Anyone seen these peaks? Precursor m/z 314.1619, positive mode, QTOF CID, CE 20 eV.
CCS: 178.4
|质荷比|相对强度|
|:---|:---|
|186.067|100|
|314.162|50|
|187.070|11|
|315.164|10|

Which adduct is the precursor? [M+H]+
Suggest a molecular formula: C16H19N5O2
What's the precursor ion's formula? C16H20N5O2+
Output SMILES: Cc1cc(-n2cncn2)ccc1C(=O)N1CCOC2CNCC21
What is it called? 1-{4-[(4aR,7aS)-octahydropyrrolo[3,4-b][1,4]oxazine-4-carbonyl]-3-methylphenyl}-1H-1,2,4-triazole
